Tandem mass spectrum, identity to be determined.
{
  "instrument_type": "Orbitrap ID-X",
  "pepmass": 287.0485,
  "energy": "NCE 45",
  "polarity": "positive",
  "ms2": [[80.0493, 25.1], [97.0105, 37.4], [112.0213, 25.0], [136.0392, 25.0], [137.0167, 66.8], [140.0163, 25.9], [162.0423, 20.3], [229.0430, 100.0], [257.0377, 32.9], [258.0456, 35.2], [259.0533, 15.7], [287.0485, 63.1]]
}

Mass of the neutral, [M+H]+ basis: 287.0485 - 1.0073 = 286.0412 Da
Exam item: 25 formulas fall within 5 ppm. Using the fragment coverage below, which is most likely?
C14H10N2O3S 0.0 ppm, 100%
C6H12ClFN6O2S -1.0 ppm, 84%
C13H12ClFO4 +1.4 ppm, 61%
C9H11ClN6OS +3.0 ppm, 68%
C8H11N6O2PS +3.6 ppm, 80%
Given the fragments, C14H10N2O3S is the most plausible formula (0.0 ppm; RDBE 11).
Main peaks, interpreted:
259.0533 C13H11N2O2S+, loss of carbon monoxide (CO)
258.0456 C13H10N2O2S+, loss of CHO
257.0377 C13H9N2O2S+, loss of formaldehyde (CH2O)
229.0430 C12H9N2OS+, loss of C2H2O2
137.0167 C6H5N2S+, loss of C8H6O3
136.0392 C7H6NO2+, loss of C7H5NOS
80.0493 C5H6N+, loss of C9H5NO3S
Correct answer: c1cc(-c2csc(Nc3ccc4c(c3)OCO4)n2)co1 with formula C14H10N2O3S
